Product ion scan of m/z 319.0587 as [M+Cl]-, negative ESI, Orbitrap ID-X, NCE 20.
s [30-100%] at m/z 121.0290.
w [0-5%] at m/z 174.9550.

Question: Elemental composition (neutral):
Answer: C13H16O7
Question: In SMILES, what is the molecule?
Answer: O=Cc1ccc(OC2OC(CO)C(O)C(O)C2O)cc1
Question: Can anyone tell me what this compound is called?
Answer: Helicide
